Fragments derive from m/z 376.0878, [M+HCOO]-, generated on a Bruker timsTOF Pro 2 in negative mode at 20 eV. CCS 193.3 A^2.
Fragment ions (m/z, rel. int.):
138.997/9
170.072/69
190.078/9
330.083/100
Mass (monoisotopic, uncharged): 331.0903. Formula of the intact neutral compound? C15H14FN5OS. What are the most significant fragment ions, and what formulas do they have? 330.083 C15H13FN5OS-, 138.997 C5H3N2OS-. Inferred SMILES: s1ccnc1CNC(=O)Nc1ccnn1Cc1ccccc1F.
